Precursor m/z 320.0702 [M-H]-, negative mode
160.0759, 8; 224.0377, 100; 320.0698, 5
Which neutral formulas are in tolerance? C13H17ClFNO5 (-1.4 ppm), C14H15N3O4S (-2.6 ppm), C22H11NO2 (-4.7 ppm); 35 CHNOPSFCl formulas within 5 ppm. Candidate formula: C14H15N3O4S. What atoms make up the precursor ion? C14H14N3O4S-. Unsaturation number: 9. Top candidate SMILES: Cc1cc(NS(=O)(=O)c2ccc(N3CCCC3=O)cc2)no1. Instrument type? Orbitrap ID-X. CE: 30% (normalized).
